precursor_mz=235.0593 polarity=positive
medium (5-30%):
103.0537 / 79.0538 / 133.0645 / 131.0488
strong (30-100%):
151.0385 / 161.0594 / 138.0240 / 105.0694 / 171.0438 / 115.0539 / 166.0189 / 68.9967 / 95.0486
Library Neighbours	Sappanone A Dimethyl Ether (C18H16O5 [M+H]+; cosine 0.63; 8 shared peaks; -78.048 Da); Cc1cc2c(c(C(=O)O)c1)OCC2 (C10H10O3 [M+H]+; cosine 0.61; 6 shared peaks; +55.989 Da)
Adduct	[M+H]+
Formula	C12H10O5
Fragments	171.0438 C11H7O2+; 161.0594 C10H9O2+; 133.0645 C9H9O+; 131.0488 C9H7O+
Rdbe	8
Class	Coumarins and derivatives / Hydroxycoumarins
Smiles	CC(=O)c1cc2c(CO)cc(O)cc2oc1=O
Name	Armillarisin A
Instrument	Orbitrap ID-X
Collision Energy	60% (normalized)
